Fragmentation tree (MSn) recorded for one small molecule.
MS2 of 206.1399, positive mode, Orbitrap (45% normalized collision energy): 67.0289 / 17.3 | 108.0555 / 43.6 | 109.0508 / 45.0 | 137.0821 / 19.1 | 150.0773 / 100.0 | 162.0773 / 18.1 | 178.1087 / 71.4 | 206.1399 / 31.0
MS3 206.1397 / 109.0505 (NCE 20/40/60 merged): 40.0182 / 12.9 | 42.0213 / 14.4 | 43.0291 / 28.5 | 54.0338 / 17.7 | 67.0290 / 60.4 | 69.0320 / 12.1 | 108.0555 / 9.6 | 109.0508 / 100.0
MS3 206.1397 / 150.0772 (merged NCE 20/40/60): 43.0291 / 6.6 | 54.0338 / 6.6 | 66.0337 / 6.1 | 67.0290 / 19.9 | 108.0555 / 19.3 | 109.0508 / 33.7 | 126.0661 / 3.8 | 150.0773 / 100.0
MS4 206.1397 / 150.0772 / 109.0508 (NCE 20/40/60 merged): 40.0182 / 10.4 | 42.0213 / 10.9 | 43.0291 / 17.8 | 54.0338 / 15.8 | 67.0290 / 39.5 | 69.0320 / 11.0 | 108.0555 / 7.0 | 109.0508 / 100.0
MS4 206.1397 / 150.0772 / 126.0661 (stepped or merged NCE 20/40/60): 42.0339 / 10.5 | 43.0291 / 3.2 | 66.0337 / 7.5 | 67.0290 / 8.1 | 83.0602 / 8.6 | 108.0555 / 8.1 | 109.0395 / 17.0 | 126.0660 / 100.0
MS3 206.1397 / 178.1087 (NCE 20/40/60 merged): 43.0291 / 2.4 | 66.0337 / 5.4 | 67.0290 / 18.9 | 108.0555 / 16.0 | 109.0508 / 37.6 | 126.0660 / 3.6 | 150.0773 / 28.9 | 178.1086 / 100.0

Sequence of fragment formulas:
C10H16N5+, minus C4H8 gives C6H8N5+, minus C2H3N gives C4H5N4+
C10H16N5+, minus C2H4 gives C8H12N5+
Precursor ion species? [M+H]+
State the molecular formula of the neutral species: C10H15N5
State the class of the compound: Triazolopyrimidines
What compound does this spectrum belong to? trapidil
Report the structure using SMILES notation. CCN(CC)c1cc(C)nc2ncnn12
